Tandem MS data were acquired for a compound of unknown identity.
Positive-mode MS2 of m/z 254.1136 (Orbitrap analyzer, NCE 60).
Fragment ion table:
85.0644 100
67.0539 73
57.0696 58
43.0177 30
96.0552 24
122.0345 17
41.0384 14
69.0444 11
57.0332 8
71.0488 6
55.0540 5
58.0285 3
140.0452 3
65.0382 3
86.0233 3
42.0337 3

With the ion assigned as [M+H]+, the free molecule has mass 254.1136 - 1.0073 = 253.1063.
Formula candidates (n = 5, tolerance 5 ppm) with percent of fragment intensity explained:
C11H15N3O4 +0.3 ppm, 100%
C9H17F2N3OS +1.1 ppm, 94%
C11H21ClFNS -1.6 ppm, 42%
C6H16ClN7O2 +3.6 ppm, 87%
C8H16FN3O5 -4.2 ppm, 87%
Since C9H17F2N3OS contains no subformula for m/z 140.0452, and C11H15N3O4 yields C5H6N3O2+, the latter is preferred.
The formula C11H15N3O4 best accounts for the observed fragments, at +0.3 ppm and RDBE 6.
Fragments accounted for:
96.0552 C4H6N3+, loss of C7H10O4
85.0644 C5H9O+, loss of C6H7N3O3
67.0539 C5H7+, loss of C6H9N3O4
57.0696 C4H9+, loss of C7H7N3O4; butyl cation
43.0177 C2H3O+, loss of C9H13N3O3
Interpreted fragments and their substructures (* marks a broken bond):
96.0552 *Cn1cc(N*)cn1
85.0644 *C1CCCCO1
57.0696 *CCCC*
Output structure O=C(O)Cn1cc(NC(=O)C2CCCCO2)cn1, formula C11H15N3O4.
